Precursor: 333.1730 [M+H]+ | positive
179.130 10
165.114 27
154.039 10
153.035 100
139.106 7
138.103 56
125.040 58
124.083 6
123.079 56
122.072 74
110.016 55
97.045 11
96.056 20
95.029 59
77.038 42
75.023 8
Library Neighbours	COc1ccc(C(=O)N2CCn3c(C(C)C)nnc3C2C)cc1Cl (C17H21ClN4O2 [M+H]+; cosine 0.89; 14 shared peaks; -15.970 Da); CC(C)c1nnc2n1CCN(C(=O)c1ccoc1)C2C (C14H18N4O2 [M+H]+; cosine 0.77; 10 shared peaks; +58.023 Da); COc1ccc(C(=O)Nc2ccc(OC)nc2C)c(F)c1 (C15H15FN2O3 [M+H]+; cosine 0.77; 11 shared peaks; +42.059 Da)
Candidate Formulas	C17H21FN4O2 (+2.6 ppm), C13H26F2O7 (+3.2 ppm), C17H30ClO2P (-4.4 ppm), C9H25FN6O4S (+4.6 ppm), C11H26ClFN4O4 (+9.2 ppm); 41 CHNOPSFCl formulas within 10 ppm
Formula	C17H21FN4O2
Smiles	COc1cccc(C(=O)N2CCn3c(C(C)C)nnc3C2C)c1F
Name	7-(2-fluoro-3-methoxybenzoyl)-8-methyl-3-(propan-2-yl)-5H,6H,7H,8H-[1,2,4]triazolo[4,3-a]pyrazine
Instrument	Bruker timsTOF Pro 2
Collision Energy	60 eV
Ccs	179.9
